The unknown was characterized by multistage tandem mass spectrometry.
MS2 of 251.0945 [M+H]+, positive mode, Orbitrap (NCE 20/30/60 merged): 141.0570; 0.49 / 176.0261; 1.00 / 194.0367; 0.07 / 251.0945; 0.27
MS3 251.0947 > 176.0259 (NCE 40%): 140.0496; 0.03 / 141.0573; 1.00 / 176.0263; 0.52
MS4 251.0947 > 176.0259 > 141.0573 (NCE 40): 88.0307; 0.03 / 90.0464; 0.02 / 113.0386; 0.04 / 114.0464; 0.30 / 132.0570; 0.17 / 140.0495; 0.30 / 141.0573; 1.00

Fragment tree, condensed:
C13H16ClN2O+ -(C3H9NO)-> C10H7ClN+ -(Cl)-> C10H7N+
Question: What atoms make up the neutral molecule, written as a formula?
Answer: C13H15ClN2O
Question: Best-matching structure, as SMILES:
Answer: C(C)(O)CNCc1ccc(Cl)c2cccnc12
